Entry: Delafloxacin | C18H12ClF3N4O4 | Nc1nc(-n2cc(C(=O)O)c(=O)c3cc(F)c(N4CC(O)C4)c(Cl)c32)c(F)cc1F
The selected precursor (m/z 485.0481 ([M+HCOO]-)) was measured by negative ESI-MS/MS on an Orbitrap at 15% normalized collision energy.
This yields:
30-100%:
439.0406 / 293.0121 / 419.0342 / 403.0640
5-30%:
383.0581 / 339.0681 / 375.0448 / 363.0515 / 319.0625
0-5%:
301.0520 / 257.0351
